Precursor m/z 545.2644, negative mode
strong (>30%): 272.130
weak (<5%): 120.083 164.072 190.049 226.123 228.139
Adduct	[2M-H]-
Formula	C16H19NO3
Fragments	272.130 C16H18NO3-, 120.083 C8H10N-
Smiles	O=C(O)CCc1ccc(NC(=O)C2CC=CCC2)cc1
Instrument	Bruker timsTOF Pro 2
Collision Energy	40 eV
Ccs	230.2
